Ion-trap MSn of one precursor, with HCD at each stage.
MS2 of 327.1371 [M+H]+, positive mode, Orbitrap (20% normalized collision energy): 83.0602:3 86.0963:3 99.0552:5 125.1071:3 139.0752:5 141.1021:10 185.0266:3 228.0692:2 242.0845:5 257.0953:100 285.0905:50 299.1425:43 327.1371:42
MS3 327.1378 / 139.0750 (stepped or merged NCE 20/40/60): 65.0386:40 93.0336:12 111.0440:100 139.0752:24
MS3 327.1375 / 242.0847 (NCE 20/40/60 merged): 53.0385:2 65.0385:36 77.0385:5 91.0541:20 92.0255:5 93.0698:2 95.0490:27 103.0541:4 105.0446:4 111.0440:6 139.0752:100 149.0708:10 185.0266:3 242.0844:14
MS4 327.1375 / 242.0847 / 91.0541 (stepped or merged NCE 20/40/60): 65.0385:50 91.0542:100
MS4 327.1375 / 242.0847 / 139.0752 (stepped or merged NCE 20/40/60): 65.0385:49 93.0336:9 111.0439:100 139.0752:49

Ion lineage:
C15H23N2O4S+, minus C4H7NO gives C11H16NO3S+, minus C4H9NO3S gives C7H7+
Give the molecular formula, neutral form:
C15H22N2O4S
Annotation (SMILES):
CCOc1cccc(S(=O)(=O)N2CCN(C(C)C)C(=O)C2)c1
